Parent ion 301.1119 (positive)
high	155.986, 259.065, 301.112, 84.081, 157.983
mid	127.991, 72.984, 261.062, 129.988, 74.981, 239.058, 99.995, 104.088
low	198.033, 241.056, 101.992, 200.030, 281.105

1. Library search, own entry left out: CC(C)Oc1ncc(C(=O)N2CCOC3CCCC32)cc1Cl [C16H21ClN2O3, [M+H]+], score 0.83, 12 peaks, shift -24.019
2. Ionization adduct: [M+H]+
3. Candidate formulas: C9H15F3N4O4 (+0.3 ppm), C14H18ClFN2O2 (+1.8 ppm), C13H23Cl2FO2 (-4.3 ppm), C14H21ClN2OS (-5.6 ppm); 41 CHNOPSFCl formulas within 10 ppm
4. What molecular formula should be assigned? C14H18ClFN2O2
5. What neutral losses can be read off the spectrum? C3H6 (propene) to 259.065
6. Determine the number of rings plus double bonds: 6
7. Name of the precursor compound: 3-chloro-5-(3-fluoropiperidine-1-carbonyl)-2-(propan-2-yloxy)pyridine
8. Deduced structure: CC(C)Oc1ncc(C(=O)N2CCCC(F)C2)cc1Cl
9. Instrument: Bruker timsTOF Pro 2
10. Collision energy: 20/40/60 eV combined
11. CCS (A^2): 171.7
